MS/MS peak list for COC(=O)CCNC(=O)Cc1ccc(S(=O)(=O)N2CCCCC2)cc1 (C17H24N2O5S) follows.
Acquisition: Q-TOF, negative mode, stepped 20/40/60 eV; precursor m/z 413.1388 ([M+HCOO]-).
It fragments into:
149.048 5
154.009 58
238.091 100
281.097 26
292.099 3
335.105 4
367.133 39
Ion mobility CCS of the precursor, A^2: 192.3
